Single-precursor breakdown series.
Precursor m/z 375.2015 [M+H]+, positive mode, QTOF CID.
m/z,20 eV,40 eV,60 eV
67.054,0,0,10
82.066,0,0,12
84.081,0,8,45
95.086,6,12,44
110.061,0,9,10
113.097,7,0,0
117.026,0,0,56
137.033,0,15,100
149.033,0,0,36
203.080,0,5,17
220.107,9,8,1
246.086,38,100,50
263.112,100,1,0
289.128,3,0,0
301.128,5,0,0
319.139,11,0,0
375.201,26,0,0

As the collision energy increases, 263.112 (C10H14F3N4O+) gives way to 137.033 (C4H4F3N2+) as the dominant ion.
1. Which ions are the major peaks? 319.139 C13H18F3N4O2+; 263.112 C10H14F3N4O+; 246.086 C10H11F3N3O+; 203.080 C9H10F3N2+; 137.033 C4H4F3N2+; 117.026 C4H3F2N2+; 95.086 C7H11+; 84.081 C5H10N+
2. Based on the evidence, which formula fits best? C17H25F3N4O2
3. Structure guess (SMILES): CC1(C)CC(NC(=O)N2CCC(n3ccc(C(F)(F)F)n3)CC2)CCO1
